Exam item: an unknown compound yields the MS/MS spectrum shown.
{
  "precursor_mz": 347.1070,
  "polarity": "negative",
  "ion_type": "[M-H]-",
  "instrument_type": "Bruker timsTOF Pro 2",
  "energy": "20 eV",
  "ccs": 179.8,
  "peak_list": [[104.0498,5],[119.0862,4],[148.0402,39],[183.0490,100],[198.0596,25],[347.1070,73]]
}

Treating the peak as [M-H]- leaves a neutral of 347.1070 + 1.0073 = 348.1143 Da.
Considering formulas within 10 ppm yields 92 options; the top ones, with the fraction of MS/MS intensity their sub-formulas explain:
C17H20N2O4S -0.3 ppm, 100%
C15H14F2N6O2 -1.0 ppm, 100%
C10H15ClF2N10 +1.4 ppm, 100%
Coverage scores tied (C17H20N2O4S, C15H14F2N6O2); formula set to C17H20N2O4S (-0.3 ppm, RDBE 9).
Product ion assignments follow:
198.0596 C9H12NO2S-, loss of C8H7NO2
183.0490 C9H11O2S-, loss of C8H8N2O2
148.0402 C8H6NO2-, loss of C9H13NO2S
119.0862 C9H11-, loss of C8H8N2O4S
104.0498 C7H6N-, loss of C10H13NO4S
Structural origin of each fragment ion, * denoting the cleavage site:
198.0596 *NS(=O)(=O)c1c(C)cc(C)cc1C
183.0490 *S(=O)(=O)c1c(C)cc(C)cc1C
148.0402 *C(Cc1ccncc1)C(=O)O
119.0862 *c1c(C)cc(C)cc1C
Assigned: 3-(pyridin-4-yl)-2-(2,4,6-trimethylbenzenesulfonamido)propanoic acid / C17H20N2O4S / Cc1cc(C)c(S(=O)(=O)NC(Cc2ccncc2)C(=O)O)c(C)c1
